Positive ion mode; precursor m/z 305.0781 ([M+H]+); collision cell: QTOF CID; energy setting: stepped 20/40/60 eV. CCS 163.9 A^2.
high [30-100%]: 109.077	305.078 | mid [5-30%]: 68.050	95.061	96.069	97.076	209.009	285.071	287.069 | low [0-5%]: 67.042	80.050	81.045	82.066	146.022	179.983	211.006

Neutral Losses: FH (hydrogen fluoride) to 285.071
Formula: C12H12ClF3N4
Smiles: c1(CCNc2ncc(C(F)(F)F)cc2Cl)cncn1C
Name: 3-chloro-N-[2-(1-methyl-1H-imidazol-5-yl)ethyl]-5-(trifluoromethyl)pyridin-2-amine
